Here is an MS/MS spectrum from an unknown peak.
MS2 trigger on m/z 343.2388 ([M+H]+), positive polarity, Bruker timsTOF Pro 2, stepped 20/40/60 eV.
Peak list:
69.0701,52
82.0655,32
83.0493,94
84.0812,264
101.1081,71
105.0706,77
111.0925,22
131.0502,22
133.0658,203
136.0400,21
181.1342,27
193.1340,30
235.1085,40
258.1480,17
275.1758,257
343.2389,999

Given [M+H]+, one obtains M = 343.2388 - 1.0073 = 342.2315 Da.
The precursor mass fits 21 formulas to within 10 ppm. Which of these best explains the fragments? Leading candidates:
C21H30N2O2 +2.3 ppm, 95%
C16H31ClN6 +4.8 ppm, 89%
C14H27FN8O +6.8 ppm, 92%
C19H29F3N2 +9.5 ppm, 64%
Record: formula C21H30N2O2; mass accuracy +2.3 ppm; RDBE 8; chosen by fragment support.
Fragment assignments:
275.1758 C16H23N2O2+, loss of isoprene (C5H8)
133.0658 C9H9O+, loss of C12H22N2O
105.0706 C8H9+, loss of C13H22N2O2
101.1081 C5H13N2+, loss of C16H18O2
84.0812 C5H10N+, loss of C16H21NO2; tetrahydropyridinium (piperidine type)
83.0493 C5H7O+, loss of C16H24N2O
69.0701 C5H9+, loss of C16H22N2O2; prenyl cation
Fragmentation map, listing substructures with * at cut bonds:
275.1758 *N1CCC(NC(=O)CC2CCOc3ccccc32)CC1
133.0658 *C1CCOc2ccccc21
101.1081 *NC1CCN(*)CC1
69.0701 *CC=C(C)C
All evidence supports C21H30N2O2 with the connectivity CC(C)=CCN1CCC(NC(=O)CC2CCOc3ccccc32)CC1.
